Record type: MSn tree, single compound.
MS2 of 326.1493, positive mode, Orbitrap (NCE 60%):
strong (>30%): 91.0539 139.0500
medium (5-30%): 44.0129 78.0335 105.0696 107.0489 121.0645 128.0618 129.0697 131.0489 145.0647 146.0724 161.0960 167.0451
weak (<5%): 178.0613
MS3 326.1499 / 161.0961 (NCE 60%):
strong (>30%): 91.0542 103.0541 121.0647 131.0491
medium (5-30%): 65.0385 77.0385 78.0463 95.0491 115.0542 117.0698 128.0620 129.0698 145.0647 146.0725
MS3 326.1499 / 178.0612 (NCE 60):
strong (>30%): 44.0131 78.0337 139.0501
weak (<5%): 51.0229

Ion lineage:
C18H20N3O3+, minus C7H7N3O2 gives C11H13O+
C18H20N3O3+, minus C10H12O gives C8H8N3O2+
Which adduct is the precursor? [M+H]+
Identify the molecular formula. C18H19N3O3
Give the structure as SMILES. COc1ccc(C2CCN(C(=O)c3ccc(C(N)=O)cn3)C2)cc1
